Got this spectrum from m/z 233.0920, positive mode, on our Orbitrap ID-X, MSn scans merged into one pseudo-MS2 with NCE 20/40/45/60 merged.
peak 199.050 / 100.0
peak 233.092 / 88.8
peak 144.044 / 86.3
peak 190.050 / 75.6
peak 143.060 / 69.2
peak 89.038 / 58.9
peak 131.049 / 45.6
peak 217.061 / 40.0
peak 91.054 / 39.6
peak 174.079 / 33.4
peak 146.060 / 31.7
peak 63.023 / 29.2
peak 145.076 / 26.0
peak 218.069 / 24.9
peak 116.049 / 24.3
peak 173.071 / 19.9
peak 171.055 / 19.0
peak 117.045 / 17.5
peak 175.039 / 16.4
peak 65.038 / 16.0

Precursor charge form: [M+H]+. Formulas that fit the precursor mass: C12H12N2O3 (-0.3 ppm), C10H14F2N2S (+0.6 ppm), C9H16ClF3O (+2.4 ppm), C8H16F3O2P (+3.1 ppm), C7H13ClN6O (+3.4 ppm); 7 CHNOPSFCl formulas within 5 ppm. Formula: C12H12N2O3. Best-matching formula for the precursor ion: C12H13N2O3+. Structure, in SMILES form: COc1ccc(C(=O)O)cc1-c1ccnn1C.
